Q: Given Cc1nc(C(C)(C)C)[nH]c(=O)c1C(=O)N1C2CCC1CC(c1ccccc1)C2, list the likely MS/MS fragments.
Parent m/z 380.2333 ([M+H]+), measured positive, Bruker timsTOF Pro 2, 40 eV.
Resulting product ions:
high: m/z 193.0974
mid: m/z 188.1437, 125.1076, 110.0242, 84.0813
low: m/z 129.0703, 91.0547
Ion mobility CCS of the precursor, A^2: 200.2
